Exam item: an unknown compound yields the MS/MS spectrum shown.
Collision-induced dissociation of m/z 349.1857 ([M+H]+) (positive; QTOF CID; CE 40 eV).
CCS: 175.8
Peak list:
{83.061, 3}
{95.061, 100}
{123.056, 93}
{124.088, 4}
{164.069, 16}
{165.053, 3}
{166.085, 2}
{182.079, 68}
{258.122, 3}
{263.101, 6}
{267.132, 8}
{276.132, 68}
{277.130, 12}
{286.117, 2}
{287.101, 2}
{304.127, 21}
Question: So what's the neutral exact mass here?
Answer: 348.1773
Question: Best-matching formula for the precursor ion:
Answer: C15H24F3N4O2+
Question: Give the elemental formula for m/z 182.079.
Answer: C7H11F3NO+
Question: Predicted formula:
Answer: C15H23F3N4O2
Question: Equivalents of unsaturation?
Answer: 5
Question: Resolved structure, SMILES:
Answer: CN(C)C(C(=O)N1CCC(CO)(C(F)(F)F)CC1)c1cncn1C
